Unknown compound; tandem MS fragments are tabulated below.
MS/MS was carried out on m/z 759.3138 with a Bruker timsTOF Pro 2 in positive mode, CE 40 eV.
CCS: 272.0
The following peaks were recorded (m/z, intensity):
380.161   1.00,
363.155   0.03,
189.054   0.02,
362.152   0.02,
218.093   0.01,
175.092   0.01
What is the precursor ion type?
[2M+H]+
Top-ranked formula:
C21H21N3O4
Assigned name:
7-methoxy-3-methyl-N-[2-oxo-1-(pyridin-3-yl)piperidin-3-yl]-1-benzofuran-2-carboxamide
Best-matching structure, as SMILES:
c1ccncc1N1CCCC(NC(=O)c2oc3c(OC)cccc3c2C)C1=O
